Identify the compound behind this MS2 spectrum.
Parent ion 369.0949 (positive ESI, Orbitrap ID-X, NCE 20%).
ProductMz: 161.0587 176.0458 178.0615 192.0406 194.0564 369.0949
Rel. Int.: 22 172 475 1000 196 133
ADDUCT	[M+H]+
FORMULA	C16H12N6O5
CLASS	Organoheterocyclic compounds > Benzimidazoles
SMILES	O=[N+]([O-])c1ccc2nc(COCc3nc4ccc([N+](=O)[O-])cc4[nH]3)[nH]c2c1
